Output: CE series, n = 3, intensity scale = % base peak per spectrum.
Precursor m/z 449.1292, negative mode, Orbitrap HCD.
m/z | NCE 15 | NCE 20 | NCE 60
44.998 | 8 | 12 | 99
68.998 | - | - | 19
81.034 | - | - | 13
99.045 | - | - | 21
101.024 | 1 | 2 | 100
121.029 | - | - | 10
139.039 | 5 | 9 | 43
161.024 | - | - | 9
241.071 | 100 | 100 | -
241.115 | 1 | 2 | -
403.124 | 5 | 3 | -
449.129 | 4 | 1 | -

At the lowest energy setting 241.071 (C11H13O6-) is the base peak; at the highest, 101.024 (C4H5O3-) is.
{"adduct": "[M+HCOO]-", "formula": "C17H24O11", "smiles": "COC(=O)C1=COC(OC2OC(CO)C(O)C(O)C2O)C2C(CO)=CC(O)C12", "name": "Feretoside", "reported_from": "Gardenia jasminoides, Mussaenda pubescens, Rothmannia macrophylla, Rothmannia globosa, among others"}
